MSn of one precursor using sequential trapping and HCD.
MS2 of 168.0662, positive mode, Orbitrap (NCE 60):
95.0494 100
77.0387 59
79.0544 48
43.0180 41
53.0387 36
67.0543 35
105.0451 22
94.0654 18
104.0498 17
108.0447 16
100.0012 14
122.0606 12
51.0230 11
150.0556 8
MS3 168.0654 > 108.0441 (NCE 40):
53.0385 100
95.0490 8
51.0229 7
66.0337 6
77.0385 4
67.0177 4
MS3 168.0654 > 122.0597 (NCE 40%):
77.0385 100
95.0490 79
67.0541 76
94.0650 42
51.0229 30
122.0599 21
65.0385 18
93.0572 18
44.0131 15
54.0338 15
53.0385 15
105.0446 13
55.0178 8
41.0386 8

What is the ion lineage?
C8H10NO3+ -(C2H4O2)-> C6H6NO+
C8H10NO3+ -(CH2O2)-> C7H8NO+
Adduct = [M+H]+
Formula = C8H9NO3
Smiles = Cc1cc(=O)[nH]c(C)c1C(=O)O
